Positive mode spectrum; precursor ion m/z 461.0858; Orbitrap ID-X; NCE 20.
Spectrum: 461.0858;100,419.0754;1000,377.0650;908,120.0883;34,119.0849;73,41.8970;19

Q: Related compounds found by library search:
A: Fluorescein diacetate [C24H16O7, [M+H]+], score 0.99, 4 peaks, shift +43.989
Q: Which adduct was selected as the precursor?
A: [M+H]+
Q: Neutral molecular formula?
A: C25H16O9
Q: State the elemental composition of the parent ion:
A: C25H17O9+
Q: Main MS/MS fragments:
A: 419.0754 C23H15O8+, 377.0650 C21H13O7+
Q: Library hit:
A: 5-Carboxyfluorescein diacetate
Q: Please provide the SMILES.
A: c1cc2c(cc1C(=O)O)C(=O)OC21c2ccc(OC(C)=O)cc2Oc2cc(OC(C)=O)ccc21
